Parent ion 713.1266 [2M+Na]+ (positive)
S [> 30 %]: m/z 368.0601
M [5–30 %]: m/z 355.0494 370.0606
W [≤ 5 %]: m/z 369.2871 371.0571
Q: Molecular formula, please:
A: C14H14ClF2N3O3
Q: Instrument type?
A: Bruker timsTOF Pro 2
Q: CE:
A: 40 eV
